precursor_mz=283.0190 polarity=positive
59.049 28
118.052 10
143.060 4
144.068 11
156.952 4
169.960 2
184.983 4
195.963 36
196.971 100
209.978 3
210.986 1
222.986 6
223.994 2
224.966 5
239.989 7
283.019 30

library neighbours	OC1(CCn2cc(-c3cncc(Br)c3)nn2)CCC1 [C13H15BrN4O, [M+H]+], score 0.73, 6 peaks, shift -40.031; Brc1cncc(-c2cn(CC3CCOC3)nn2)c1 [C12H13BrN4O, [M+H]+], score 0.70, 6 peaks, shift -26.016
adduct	[M+H]+
neutral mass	282.0116
formula	C10H11BrN4O
fragments	156.952 C5H4BrN+, 59.049 C3H7O+
smiles	O(C)CCn1cc(-c2cncc(Br)c2)nn1
instrument	Orbitrap ID-X
collision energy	NCE 30
